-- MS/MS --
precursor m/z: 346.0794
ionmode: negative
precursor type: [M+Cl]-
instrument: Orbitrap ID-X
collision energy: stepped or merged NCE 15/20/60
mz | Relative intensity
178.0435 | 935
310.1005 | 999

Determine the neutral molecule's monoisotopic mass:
311.1092
Anyone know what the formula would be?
C17H17N3OS
What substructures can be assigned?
amide, benzene ring, thiophene, pyrazole
Enter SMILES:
Cc1sc(-c2ccn[nH]2)cc1NC(=O)CCc1ccccc1
What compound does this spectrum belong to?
N-[2-METHYL-5-(1H-PYRAZOL-5-YL)THIOPHEN-3-YL]-3-PHENYLPROPANAMIDE
